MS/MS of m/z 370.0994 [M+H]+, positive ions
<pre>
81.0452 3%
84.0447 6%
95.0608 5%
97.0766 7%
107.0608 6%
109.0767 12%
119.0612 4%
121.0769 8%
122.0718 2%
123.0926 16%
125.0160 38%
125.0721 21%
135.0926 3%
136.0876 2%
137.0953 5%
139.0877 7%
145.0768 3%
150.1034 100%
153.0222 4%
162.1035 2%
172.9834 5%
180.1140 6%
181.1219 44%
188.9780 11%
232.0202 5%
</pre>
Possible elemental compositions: C16H20ClN3O3S (+2.0 ppm), C9H20ClF3N5O3P (-6.3 ppm), C11H14F3N5O6 (+6.8 ppm); 129 CHNOPSFCl formulas within 10 ppm. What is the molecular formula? C16H20ClN3O3S. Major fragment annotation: 188.9780 C7H6ClO2S+, 150.1034 C8H12N3+, 139.0877 C7H11N2O+, 125.0721 C6H9N2O+, 125.0160 C7H6Cl+, 123.0926 C7H11N2+, 121.0769 C7H9N2+, 109.0767 C6H9N2+. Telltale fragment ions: 125.0160 = chlorobenzyl. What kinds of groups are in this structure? sulfonamide; benzene ring; morpholine; pyrazole; aryl chloride. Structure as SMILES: C(C)n1cc(C2CN(S(=O)(=O)c3cccc(C)c3Cl)CCO2)cn1. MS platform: Bruker timsTOF Pro 2. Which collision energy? 40 eV. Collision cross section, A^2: 181.5.
